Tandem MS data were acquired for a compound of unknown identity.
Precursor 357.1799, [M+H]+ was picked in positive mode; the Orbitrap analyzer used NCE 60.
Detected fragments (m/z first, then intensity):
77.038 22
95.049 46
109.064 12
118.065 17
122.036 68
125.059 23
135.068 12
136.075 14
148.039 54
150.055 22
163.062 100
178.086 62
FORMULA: C20H24N2O4
SMILES: COc1ccc(C(C)=NN=C(C)c2ccc(OC)cc2OC)c(OC)c1
